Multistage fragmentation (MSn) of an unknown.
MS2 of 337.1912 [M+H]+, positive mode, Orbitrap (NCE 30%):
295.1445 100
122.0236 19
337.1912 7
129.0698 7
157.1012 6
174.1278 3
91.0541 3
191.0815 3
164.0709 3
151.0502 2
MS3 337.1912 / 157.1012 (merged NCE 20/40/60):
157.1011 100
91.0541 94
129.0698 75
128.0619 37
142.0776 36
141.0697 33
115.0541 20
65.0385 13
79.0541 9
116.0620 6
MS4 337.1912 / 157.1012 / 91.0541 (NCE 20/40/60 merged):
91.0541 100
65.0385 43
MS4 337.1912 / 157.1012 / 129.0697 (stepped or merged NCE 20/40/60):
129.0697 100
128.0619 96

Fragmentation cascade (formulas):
C21H25N2O2+, minus C9H12N2O2 gives C12H13+, minus C5H6 gives C7H7+
C21H25N2O2+, minus C9H12N2O2 gives C12H13+, minus C2H4 gives C10H9+
1. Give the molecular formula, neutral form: C21H24N2O2
2. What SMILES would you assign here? C(C)(C)Oc1ccc(C(=O)N2CC3(CC(c4ccccc4)C3)C2)cn1
